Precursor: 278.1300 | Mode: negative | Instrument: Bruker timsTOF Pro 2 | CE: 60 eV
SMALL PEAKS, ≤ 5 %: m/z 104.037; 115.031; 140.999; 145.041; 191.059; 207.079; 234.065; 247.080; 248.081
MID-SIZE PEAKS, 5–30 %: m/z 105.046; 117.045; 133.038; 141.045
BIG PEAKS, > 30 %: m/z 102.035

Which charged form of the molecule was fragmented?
[M-H]-
Monoisotopic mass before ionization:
279.1372
Parent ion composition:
C17H16N3O-
Major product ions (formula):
117.045 C7H5N2-, 115.031 C7H3N2-, 102.035 C7H4N-
Annotate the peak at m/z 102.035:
C7H4N-
Loss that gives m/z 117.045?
C10H11NO
So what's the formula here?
C17H17N3O
What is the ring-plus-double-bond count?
11
Structural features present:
amide; benzene ring; pyrazole
Please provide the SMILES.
n1(-c2ccc(NC(=O)CCC)cc2)ncc2ccccc21
